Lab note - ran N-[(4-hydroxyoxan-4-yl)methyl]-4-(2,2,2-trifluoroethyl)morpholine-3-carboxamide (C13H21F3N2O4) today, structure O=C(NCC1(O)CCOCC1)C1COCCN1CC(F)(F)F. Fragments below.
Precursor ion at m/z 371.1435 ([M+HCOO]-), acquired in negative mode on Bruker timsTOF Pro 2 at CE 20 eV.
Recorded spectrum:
S > 30 %:
285.1244 [C13H18FN2O4-] 325.1371 [C13H20F3N2O4-]
M 5–30 %:
235.1110 265.1200 305.1324 [C13H19F2N2O4-]
W ≤ 5 %:
220.0873
